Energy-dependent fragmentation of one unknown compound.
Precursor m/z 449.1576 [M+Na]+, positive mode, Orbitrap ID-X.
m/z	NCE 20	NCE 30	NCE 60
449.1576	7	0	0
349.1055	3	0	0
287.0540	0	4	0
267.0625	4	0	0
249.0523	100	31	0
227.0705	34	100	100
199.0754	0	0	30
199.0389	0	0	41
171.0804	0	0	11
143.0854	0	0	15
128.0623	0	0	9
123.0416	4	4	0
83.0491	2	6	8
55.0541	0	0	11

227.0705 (C14H11O3+) becomes the base peak at high energy, while 249.0523 (C14H10NaO3+) holds that role at low energy.
- Major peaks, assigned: 249.0523 C14H10NaO3+, 227.0705 C14H11O3+, 199.0754 C13H11O2+, 171.0804 C12H11O+, 55.0541 C4H7+
- Provide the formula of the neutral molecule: C24H26O7
- Compound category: Coumarins and derivatives / Furanocoumarins
- Chemical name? 3'-Angeloyloxy-4'-senecioyloxy-2',3'-dihydrooroselol
- Connectivity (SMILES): CC=C(C)C(=O)OC1c2c(ccc3ccc(=O)oc23)OC1C(C)(C)OC(=O)C=C(C)C
